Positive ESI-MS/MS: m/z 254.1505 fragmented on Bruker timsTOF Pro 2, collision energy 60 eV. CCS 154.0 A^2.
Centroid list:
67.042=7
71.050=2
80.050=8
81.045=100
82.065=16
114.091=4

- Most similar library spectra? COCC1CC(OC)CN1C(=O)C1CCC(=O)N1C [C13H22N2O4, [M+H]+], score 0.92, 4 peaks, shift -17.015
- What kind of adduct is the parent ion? [M+H]+
- Which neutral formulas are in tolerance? C12H19N3O3 (+2.3 ppm), C11H24ClNO3 (-4.9 ppm), C7H20ClN7O (+5.7 ppm); 9 CHNOPSFCl formulas within 10 ppm
- Molecular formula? C12H19N3O3
- Does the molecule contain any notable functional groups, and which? amide, methoxy, pyrrolidine, pyrazole
- Structure, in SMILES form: COCC1CC(OC)CN1C(=O)Cc1ccn[nH]1
